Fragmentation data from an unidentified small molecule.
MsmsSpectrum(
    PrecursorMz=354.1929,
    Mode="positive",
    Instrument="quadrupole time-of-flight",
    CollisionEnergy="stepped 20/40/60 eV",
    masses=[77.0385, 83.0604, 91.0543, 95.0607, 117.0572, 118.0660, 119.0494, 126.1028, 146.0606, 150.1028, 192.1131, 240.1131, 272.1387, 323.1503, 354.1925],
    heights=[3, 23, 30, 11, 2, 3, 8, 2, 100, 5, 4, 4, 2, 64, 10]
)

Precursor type [M+H]+; M(neutral) = 354.1929 - 1.0073 = 353.1856 Da.
34 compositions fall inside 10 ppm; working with C19H23N5O2 (+1.3 ppm; RDBE 11).
Top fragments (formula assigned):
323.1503 C18H19N4O2+, loss of methylamine (CH5N)
146.0606 C9H8NO+, loss of C10H16N4O
95.0607 C5H7N2+, loss of C14H17N3O2
91.0543 C7H7+, loss of C12H17N5O2; benzyl/tropylium
83.0604 C4H7N2+, loss of C15H17N3O2
Structural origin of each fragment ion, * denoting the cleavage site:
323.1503 *C(=O)CCC(NCc1ccc(OC)c(C#N)c1)C(*)c1nccn1C
146.0606 *Cc1ccc(OC)c(C#N)c1
95.0607 *C(*)c1nccn1C
83.0604 *c1nccn1C
We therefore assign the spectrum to COc1ccc(CNC2CCC(=O)N(C)C2c2nccn2C)cc1C#N, a compound of formula C19H23N5O2.
